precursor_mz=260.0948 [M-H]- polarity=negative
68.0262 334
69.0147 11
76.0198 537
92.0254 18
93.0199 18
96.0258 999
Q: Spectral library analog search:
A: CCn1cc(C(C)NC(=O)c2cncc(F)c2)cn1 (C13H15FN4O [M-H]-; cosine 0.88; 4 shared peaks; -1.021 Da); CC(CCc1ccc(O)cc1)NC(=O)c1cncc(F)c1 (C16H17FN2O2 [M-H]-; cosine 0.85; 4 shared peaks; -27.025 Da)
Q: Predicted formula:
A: C12H12FN5O
Q: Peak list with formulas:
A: 96.0258 C5H3FN-; 76.0198 C5H2N-; 68.0262 C2H2N3-
Q: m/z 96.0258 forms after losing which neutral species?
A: C7H8N4O
Q: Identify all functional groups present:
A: amide, pyridine, aryl fluoride
Q: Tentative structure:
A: O=C(NC1CCCn2ncnc21)c1cncc(F)c1
Q: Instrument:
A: Bruker timsTOF Pro 2
Q: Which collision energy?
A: 60 eV
Q: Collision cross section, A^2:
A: 158.6
